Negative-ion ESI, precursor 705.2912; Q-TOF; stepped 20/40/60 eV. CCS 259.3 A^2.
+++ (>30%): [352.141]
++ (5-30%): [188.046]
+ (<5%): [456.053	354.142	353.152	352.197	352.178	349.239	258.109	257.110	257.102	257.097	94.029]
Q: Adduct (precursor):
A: [2M-H]-
Q: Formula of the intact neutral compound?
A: C18H19N5O3
Q: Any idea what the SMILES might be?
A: Cc1[nH]c2ccnn2c(=O)c1CC(=O)N1CCC(Oc2ccncc2)C1
